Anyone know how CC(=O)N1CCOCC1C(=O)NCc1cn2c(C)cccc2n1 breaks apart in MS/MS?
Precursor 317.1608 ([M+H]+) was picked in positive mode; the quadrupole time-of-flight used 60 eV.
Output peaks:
86.0608,100.0% [C4H8NO+] 145.0765,62.2% [C9H9N2+] 119.0609,22.4% [C7H7N2+] 117.0453,11.0% [C7H5N2+]
92.0499,8.7% [C6H6N+]
